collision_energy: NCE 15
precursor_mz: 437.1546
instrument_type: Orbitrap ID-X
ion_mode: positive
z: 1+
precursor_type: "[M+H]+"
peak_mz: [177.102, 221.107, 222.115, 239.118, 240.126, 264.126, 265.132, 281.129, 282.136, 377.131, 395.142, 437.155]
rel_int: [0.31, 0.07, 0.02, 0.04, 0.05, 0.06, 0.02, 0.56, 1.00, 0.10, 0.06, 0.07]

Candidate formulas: C29H21FO3 (-0.3 ppm), C19H27F3N2O2S2 (+1.6 ppm), C20H27ClF2O6 (+2.1 ppm), C16H35Cl2N2O3PS (-2.3 ppm), C24H24N2O4S (+3.8 ppm); 112 CHNOPSFCl formulas within 5 ppm
Suggest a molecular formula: C24H24N2O4S
Structure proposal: c1ccccc1C(=O)CN(c1cc(C)ccc1NC(C)=O)S(=O)(=O)c1ccc(C)cc1
